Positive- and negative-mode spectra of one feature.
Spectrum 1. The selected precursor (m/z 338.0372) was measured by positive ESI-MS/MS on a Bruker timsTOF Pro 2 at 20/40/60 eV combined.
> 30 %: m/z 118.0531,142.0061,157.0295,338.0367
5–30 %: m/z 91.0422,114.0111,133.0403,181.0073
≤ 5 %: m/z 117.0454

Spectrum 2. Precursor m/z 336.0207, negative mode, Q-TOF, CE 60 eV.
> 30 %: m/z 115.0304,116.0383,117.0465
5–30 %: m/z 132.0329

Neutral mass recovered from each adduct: 337.0299 from 338.0372 as [M+H]+, 337.0280 from 336.0207 as [M-H]-.
Question: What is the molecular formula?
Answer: C14H12ClN3O3S
Question: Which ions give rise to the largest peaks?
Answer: from the [M-H]- precursor, 117.0465 C7H5N2-, 116.0383 C7H4N2-, 115.0304 C7H3N2-
Question: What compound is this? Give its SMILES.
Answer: S(=O)(=O)(Nc1ccc(OC)c(Cl)c1)c1c[nH]c2ncccc12
